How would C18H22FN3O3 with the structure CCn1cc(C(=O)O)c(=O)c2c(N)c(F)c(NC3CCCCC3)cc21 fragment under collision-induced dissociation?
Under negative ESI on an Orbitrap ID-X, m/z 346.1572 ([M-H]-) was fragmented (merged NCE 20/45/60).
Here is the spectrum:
146.061 8
172.040 11
191.049 9
197.059 18
201.996 7
210.067 18
230.073 15
244.088 7
274.135 10
302.166 12
346.155 100
